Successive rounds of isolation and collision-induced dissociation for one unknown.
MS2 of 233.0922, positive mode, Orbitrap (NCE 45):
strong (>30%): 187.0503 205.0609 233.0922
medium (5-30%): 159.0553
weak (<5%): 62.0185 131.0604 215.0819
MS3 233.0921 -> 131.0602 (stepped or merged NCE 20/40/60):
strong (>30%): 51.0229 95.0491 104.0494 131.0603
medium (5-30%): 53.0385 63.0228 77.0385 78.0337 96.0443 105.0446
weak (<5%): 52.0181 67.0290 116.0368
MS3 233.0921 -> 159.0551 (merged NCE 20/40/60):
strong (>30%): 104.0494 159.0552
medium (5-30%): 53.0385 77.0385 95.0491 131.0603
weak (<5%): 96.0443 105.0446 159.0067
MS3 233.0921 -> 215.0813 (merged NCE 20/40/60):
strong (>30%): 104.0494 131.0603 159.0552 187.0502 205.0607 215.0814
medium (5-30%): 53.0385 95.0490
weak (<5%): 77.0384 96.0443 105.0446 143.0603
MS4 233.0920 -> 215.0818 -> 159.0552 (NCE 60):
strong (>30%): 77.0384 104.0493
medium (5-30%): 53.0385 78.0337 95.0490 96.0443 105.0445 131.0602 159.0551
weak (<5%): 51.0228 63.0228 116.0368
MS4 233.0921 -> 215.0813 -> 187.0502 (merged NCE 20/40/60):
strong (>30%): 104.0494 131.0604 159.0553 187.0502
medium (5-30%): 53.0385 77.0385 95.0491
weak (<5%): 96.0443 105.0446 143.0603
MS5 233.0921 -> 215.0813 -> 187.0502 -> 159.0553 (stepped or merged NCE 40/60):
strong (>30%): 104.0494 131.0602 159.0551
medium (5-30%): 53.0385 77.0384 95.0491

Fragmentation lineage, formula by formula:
C12H13N2O3+ -(C4H6O3)-> C8H7N2+
C12H13N2O3+ -(C3H6O2)-> C9H7N2O+
C12H13N2O3+ -(H2O)-> C12H11N2O2+ -(C3H4O)-> C9H7N2O+
C12H13N2O3+ -(H2O)-> C12H11N2O2+ -(C2H4)-> C10H7N2O2+ -(CO)-> C9H7N2O+
1. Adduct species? [M+H]+
2. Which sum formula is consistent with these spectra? C12H12N2O3
3. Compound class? Organoheterocyclic compounds > Diazanaphthalenes > Naphthyridines
4. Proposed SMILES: CCn1cc(C(=O)O)c(=O)c2ccc(C)nc21
5. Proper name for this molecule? nalidixic acid
